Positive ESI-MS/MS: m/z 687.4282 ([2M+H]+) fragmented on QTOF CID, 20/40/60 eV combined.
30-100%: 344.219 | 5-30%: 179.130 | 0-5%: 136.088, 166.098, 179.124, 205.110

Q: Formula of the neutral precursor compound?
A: C17H25N7O
Q: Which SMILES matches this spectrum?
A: CCn1nc(C)c(NC(=O)N2CCN(c3ccnc(C)n3)CC2)c1C
Q: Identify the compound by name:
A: N-(1-ethyl-3,5-dimethyl-1H-pyrazol-4-yl)-4-(2-methylpyrimidin-4-yl)piperazine-1-carboxamide
